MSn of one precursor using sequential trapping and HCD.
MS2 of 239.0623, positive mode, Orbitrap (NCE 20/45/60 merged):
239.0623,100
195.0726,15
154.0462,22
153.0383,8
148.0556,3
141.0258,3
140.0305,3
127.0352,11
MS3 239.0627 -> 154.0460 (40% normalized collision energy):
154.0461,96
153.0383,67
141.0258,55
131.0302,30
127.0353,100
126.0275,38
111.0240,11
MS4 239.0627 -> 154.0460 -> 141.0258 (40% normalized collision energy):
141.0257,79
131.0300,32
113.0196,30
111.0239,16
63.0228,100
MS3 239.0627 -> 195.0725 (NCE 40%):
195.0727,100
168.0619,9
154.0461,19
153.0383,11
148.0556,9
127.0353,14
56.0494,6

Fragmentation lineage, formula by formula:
C11H9F2N2O2+ -(CO2)-> C10H9F2N2+
Question: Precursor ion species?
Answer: [M+H]+
Question: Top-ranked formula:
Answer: C11H8F2N2O2
Question: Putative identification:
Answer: 1-(2,4-difluorophenyl)-5-methyl-1H-pyrazole-4-carboxylic acid
Question: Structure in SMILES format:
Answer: Cc1c(C(=O)O)cnn1-c1ccc(F)cc1F
